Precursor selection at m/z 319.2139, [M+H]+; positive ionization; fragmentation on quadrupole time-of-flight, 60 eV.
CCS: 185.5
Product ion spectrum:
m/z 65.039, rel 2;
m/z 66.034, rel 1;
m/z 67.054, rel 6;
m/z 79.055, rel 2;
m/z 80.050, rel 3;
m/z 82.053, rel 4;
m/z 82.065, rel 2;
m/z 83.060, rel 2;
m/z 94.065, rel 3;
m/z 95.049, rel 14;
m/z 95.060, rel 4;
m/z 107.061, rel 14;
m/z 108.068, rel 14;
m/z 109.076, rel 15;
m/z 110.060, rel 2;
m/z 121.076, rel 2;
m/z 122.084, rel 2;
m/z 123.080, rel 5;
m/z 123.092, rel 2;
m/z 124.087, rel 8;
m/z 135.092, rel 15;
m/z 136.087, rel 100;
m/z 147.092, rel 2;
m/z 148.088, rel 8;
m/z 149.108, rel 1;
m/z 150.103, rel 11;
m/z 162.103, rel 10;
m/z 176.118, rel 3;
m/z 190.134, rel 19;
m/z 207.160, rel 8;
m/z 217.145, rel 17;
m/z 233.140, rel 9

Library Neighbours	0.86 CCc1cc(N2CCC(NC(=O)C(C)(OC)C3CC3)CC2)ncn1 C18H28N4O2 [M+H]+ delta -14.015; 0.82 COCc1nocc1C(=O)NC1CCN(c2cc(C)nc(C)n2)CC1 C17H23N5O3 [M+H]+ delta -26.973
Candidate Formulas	C16H31ClN2O2 (-2.5 ppm), C17H26N4O2 (+3.3 ppm), C12H27ClN8 (+6.0 ppm); 14 CHNOPSFCl formulas within 10 ppm
Formula	C17H26N4O2
Smiles	Cc1cc(N2CCC(NC(=O)C(C)(O)C3CC3)CC2)nc(C)n1
